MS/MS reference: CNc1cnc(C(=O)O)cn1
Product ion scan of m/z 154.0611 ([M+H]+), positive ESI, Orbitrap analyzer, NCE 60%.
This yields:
<pre>
* 42.034	4
* 52.018	24
* 54.034	94
* 66.021	100
* 81.044	90
</pre>
